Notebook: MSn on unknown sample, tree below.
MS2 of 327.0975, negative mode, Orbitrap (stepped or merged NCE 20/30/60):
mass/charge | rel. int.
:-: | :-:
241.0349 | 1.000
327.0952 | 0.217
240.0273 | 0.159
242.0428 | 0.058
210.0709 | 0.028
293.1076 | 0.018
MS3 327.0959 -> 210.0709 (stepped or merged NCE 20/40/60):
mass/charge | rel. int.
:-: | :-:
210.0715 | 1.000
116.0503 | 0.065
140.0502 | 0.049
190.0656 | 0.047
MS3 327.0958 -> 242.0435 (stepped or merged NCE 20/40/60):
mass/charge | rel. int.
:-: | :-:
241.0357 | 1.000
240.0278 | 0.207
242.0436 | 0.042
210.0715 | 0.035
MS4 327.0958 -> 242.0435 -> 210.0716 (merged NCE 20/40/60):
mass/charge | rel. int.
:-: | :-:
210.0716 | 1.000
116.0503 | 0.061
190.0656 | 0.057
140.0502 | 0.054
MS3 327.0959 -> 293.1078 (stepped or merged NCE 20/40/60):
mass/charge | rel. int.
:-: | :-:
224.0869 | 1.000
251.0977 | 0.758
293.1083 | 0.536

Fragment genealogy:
C18H16FN2OS- -(C4H7NOS)-> C14H9FN-
C18H16FN2OS- -(C4H7NO)-> C14H9FNS- -(S)-> C14H9FN-
C18H16FN2OS- -(H2S)-> C18H14FN2O-
Adduct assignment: [M-H]-
Composition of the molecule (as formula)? C18H17FN2OS
Resolved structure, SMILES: c1cc(F)ccc1-c1[nH]c2ccccc2c1SCCNC(C)=O
